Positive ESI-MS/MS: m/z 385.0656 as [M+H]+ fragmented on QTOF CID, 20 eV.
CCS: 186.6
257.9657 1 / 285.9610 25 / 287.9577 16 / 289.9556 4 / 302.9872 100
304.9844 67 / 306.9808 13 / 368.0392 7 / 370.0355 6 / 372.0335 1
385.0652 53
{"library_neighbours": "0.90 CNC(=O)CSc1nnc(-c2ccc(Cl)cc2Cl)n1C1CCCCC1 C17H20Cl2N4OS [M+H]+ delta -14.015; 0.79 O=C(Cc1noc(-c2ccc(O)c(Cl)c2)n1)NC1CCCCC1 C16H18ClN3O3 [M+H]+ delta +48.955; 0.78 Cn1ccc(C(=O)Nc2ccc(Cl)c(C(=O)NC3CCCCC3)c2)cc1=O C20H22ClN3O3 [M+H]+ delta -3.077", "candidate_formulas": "C16H18Cl2N4OS (+1.3 ppm), C12H22ClN4O2PS2 (-7.1 ppm), C13H12N4O10 (+7.8 ppm), C13H20O9S2 (+9.0 ppm), C12H13ClF4N6S (+9.4 ppm); 207 CHNOPSFCl formulas within 10 ppm", "formula": "C16H18Cl2N4OS", "fragments": "368.0392 C16H16Cl2N3OS+, 302.9872 C10H9Cl2N4OS+, 285.9610 C10H6Cl2N3OS+", "neutral_losses": "H3N (ammonia) to 368.0392", "name": "2-{[4-cyclohexyl-5-(2,4-dichlorophenyl)-4H-1,2,4-triazol-3-yl]sulfanyl}acetamide", "smiles": "C1CCCCC1n1c(SCC(N)=O)nnc1-c1ccc(Cl)cc1Cl"}
